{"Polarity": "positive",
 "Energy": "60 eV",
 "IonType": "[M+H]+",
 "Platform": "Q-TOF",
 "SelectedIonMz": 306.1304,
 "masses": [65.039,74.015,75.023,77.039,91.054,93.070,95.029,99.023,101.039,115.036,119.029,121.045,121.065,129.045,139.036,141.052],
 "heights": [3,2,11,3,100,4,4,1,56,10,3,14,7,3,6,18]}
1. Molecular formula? C17H17F2NO2
2. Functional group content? amide; methoxy; benzene ring; aryl fluoride
3. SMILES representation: COc1ccccc1CC(=O)NC(C)c1ccc(F)c(F)c1
